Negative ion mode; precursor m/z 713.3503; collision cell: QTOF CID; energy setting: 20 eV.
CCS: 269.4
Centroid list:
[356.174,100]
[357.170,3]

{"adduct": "[2M-H]-", "formula": "C18H23N5O3", "fragments": "356.174 C18H22N5O3-"}
